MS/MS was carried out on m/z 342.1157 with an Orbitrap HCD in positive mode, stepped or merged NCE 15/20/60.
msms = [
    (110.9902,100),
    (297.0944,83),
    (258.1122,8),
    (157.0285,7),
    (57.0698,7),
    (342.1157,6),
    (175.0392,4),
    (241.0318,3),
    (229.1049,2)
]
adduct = [M+H]+
candidate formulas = C19H19NO3S (-0.4 ppm), C11H23N3O5S2 (+1.5 ppm), C14H26Cl2NO2P (+1.8 ppm), C16H17F2NO5 (+2.8 ppm); 33 CHNOPSFCl formulas within 5 ppm
formula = C19H19NO3S
precursor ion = C19H20NO3S+
fragments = 297.0944 C18H17O2S+, 258.1122 C15H16NO3+, 241.0318 C14H9O2S+, 157.0285 C10H5O2+, 110.9902 C5H3OS+, 57.0698 C4H9+
diagnostic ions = 57.0698 = butyl cation
smiles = CC(C)(C)c1ccc(C2NC(=O)C(O)=C2C(=O)c2cccs2)cc1
name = 5-(4-tert-butylphenyl)-3-hydroxy-4-(2-thienylcarbonyl)-1,5-dihydro-2H-pyrrol-2-one
